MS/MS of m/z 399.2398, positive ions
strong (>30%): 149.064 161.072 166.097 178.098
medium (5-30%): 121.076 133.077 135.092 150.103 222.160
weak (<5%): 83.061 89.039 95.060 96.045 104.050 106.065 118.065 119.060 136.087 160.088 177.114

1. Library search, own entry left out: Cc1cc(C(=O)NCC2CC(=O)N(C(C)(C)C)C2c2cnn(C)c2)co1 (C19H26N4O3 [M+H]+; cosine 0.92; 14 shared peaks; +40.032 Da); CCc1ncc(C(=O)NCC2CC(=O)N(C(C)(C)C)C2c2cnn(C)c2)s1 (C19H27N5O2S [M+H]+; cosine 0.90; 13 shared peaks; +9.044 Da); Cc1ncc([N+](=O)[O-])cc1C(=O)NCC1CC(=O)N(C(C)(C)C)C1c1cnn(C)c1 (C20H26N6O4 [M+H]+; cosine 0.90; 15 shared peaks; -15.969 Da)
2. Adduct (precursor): [M+H]+
3. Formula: C22H30N4O3
4. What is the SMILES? COCc1ccc(C(=O)NCC2CC(=O)N(C(C)(C)C)C2c2cnn(C)c2)cc1
5. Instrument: Bruker timsTOF Pro 2
6. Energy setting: 40 eV
7. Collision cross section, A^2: 202.7
